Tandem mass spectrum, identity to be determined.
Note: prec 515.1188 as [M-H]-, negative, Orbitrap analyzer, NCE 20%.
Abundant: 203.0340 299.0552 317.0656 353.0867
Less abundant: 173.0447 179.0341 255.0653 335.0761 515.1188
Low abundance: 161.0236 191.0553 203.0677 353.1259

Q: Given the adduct [M-H]-, what is the neutral mass? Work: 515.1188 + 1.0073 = 516.1261 Da.
Within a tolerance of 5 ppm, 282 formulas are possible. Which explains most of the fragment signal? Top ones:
C15H21F5N10OS2 -0.1 ppm, 100%
C20H25ClN4O10 +0.3 ppm, 100%
C23H20N10OS2 -0.4 ppm, 100%
C19H25N4O11P +0.6 ppm, 100%
C25H24O12 -1.4 ppm, 99%
Fragment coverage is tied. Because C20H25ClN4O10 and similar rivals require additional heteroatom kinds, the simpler C25H24O12 is chosen (-1.4 ppm; RDBE 14).
Sub-formulas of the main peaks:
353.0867 C16H17O9-, loss of a caffeoyl unit (C9H6O3)
335.0761 C16H15O8-, loss of C9H8O4
317.0656 C16H13O7-, loss of C9H10O5
299.0552 C16H11O6-, loss of C9H12O6
255.0653 C15H11O4-, loss of C10H12O8
203.0340 C11H7O4-, loss of C14H16O8
179.0341 C9H7O4-, loss of C16H16O8; caffeate
173.0447 C7H9O5-, loss of C18H14O7
NP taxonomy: Shikimates and Phenylpropanoids; Phenylpropanoids (C6-C3)
The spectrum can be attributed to 1,4-Dicaffeoylquinic acid, C25H24O12, O=C(C=Cc1ccc(O)c(O)c1)OC1C(O)CC(OC(=O)C=Cc2ccc(O)c(O)c2)(C(=O)O)CC1O.
